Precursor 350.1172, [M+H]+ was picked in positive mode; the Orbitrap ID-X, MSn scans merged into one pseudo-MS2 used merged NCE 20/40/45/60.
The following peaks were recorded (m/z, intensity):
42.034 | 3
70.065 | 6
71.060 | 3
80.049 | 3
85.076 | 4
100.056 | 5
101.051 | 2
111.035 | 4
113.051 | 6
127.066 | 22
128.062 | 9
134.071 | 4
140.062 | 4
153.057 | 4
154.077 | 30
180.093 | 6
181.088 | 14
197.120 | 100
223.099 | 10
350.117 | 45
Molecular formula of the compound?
C16H17ClFN5O
Any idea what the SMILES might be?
Cc1ncnc(N2CCN(C(=O)Nc3ccccc3Cl)CC2)c1F
